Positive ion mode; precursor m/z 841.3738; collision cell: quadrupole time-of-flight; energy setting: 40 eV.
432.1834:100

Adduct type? [2M+Na]+. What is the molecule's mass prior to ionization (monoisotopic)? 409.1925. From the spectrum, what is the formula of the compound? C19H25F2N5O3.
